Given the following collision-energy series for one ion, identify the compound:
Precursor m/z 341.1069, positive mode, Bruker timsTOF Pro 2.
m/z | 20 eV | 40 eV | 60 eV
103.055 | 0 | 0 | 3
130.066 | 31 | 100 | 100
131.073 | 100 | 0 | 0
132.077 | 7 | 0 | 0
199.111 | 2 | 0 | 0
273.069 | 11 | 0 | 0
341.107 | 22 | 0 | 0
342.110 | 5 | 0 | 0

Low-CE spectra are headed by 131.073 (C9H9N+); high-CE spectra are headed by 130.066 (C9H8N+).
- What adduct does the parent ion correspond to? [M+H]+
- Predicted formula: C17H16N4O2S
- Proposed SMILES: O=S(=O)(c1cccnc1)N1CC(n2cccn2)Cc2ccccc21
- Identify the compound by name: 3-(1H-pyrazol-1-yl)-1-(pyridine-3-sulfonyl)-1,2,3,4-tetrahydroquinoline
